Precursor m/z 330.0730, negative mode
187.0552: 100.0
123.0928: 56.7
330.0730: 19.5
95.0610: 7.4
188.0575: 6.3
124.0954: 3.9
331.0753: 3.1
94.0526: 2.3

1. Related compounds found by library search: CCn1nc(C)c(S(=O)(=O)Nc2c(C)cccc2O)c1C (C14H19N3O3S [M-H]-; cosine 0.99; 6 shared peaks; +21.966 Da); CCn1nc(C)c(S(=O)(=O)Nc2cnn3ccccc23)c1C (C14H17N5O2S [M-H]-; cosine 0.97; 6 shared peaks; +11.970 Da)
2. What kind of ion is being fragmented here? [M-H]-
3. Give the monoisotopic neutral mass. 331.0802
4. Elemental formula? C13H15F2N3O3S
5. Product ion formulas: 187.0552 C7H11N2O2S-, 123.0928 C7H11N2-, 95.0610 C5H7N2-
6. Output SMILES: CCn1nc(C)c(S(=O)(=O)Nc2cc(F)cc(F)c2O)c1C
7. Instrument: Bruker timsTOF Pro 2
8. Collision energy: 20/40/60 eV combined
9. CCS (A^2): 178.5
